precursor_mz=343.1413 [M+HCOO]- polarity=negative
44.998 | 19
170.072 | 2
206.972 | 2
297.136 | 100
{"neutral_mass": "298.1430", "candidate_formulas": "C16H18N4O2 (+0.4 ppm), C8H20ClFN8O (-0.6 ppm), C11H21F3N4S (-2.7 ppm); 14 CHNOPSFCl formulas within 5 ppm", "formula": "C16H18N4O2", "precursor_ion": "C17H19N4O4-", "fragments": "297.136 C16H17N4O2-", "neutral_losses": "CH2O2 (formic acid from the adduct) to 297.136", "groups": "amide, alcohol, benzene ring, piperidine, pyrimidine", "smiles": "NC(=O)C1(O)CCN(c2ccnc(-c3ccccc3)n2)CC1", "instrument": "Orbitrap ID-X", "collision_energy": "NCE 15"}
